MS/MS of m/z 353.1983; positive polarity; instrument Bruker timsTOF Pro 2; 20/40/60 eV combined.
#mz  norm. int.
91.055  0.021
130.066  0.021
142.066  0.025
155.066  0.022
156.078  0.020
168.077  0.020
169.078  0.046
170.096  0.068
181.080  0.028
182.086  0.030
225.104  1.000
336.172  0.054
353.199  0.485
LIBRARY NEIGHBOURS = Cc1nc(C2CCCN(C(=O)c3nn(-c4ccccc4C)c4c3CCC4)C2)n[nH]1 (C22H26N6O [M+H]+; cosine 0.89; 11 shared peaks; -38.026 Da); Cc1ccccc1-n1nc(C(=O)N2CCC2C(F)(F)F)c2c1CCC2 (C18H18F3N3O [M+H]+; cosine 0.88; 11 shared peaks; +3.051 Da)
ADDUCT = [M+H]+
NEUTRAL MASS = 352.1899
CANDIDATE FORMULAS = C20H24N4O2 (+3.1 ppm), C16H29FO7 (+3.7 ppm), C14H29ClN4O4 (+9.3 ppm); 38 CHNOPSFCl formulas within 10 ppm
FORMULA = C20H24N4O2
SMILES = Cc1ccccc1-n1nc(C(=O)N2CCC(C(N)=O)CC2)c2c1CCC2
